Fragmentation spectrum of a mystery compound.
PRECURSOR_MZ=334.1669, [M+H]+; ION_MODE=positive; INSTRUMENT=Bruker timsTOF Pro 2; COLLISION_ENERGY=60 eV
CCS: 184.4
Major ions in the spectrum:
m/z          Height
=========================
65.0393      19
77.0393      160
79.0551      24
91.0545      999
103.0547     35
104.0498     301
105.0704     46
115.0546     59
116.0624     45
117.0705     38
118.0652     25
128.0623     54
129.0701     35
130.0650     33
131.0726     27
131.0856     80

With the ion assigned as [M+H]+, the free molecule has mass 334.1669 - 1.0073 = 333.1596.
Of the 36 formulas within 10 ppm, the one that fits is C19H19N5O (+2.0 ppm, RDBE 13).
Subformula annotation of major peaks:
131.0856 C10H11+, loss of C9H9N5O
129.0701 C10H9+, loss of C9H11N5O
128.0623 C10H8+, loss of C9H12N5O
117.0705 C9H9+, loss of C10H11N5O
116.0624 C9H8+, loss of C10H12N5O
115.0546 C9H7+, loss of C10H13N5O
105.0704 C8H9+, loss of C11H11N5O
91.0545 C7H7+, loss of C12H13N5O
77.0393 C6H5+, loss of C13H15N5O; phenyl
Substructure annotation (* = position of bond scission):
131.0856 *CC(C)(C*)c1ccccc1
129.0701 *CC(C)(C*)c1ccccc1
105.0704 *C(*)(C)c1ccccc1
Matched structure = 1-(3-methyl-3-phenylazetidin-1-yl)-2-(5-phenyl-1H-1,2,3,4-tetrazol-1-yl)ethan-1-one, C19H19N5O, CC1(c2ccccc2)CN(C(=O)Cn2nnnc2-c2ccccc2)C1
